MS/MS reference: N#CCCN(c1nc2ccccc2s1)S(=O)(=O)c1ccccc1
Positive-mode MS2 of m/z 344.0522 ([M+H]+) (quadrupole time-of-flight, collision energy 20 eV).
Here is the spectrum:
   Ion m/z      Abund annotation
  344.0524        100 C16H14N3O2S2+
  291.0260         48 C13H11N2O2S2+
  150.0252         36   C7H6N2S+
  141.0011         35   C6H5O2S+
  203.0516         20
   77.0387          6      C6H5+
  187.0330          6  C10H7N2S+
  293.0218          6
  202.0435          5  C10H8N3S+
  142.9974          2
